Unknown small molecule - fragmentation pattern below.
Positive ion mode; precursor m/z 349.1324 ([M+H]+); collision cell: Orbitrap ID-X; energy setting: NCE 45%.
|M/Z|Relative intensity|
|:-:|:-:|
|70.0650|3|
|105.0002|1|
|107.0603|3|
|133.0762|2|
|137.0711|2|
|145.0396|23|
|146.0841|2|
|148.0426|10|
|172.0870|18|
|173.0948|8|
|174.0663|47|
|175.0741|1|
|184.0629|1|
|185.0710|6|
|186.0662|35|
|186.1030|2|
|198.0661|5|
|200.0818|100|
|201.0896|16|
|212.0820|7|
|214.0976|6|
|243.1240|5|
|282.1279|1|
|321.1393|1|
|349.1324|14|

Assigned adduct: [M+H]+. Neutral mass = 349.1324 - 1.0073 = 348.1251 Da.
formula_candidates=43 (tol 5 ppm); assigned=C16H20N4O3S; error=-1.4 ppm; rdbe=9
Fragment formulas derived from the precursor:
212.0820 C12H10N3O+, loss of C4H11NO2S
201.0896 C11H11N3O+, loss of C5H10NO2S
200.0818 C11H10N3O+, loss of C5H11NO2S
186.0662 C10H8N3O+, loss of C6H13NO2S
174.0663 C9H8N3O+, loss of C7H13NO2S
173.0948 C10H11N3+, loss of C6H10NO3S
172.0870 C10H10N3+, loss of C6H11NO3S
148.0426 C5H10NO2S+, loss of C11H11N3O
145.0396 C8H5N2O+, loss of C8H16N2O2S
ID: CN(CC1CN(c2cc(=O)n3ccccc3n2)C1)S(=O)(=O)C1CC1  FORMULA: C16H20N4O3S
